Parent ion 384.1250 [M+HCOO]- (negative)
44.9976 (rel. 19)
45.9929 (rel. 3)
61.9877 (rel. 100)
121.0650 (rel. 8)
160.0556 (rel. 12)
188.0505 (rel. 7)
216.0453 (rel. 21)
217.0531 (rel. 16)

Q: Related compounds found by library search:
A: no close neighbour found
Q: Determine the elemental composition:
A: C20H18FNO3
Q: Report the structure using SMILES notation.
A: Cc1ccc(OCc2ccc(C(=O)Nc3ccc(F)cc3)o2)cc1C
Q: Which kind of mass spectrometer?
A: Orbitrap ID-X
Q: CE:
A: NCE 60%
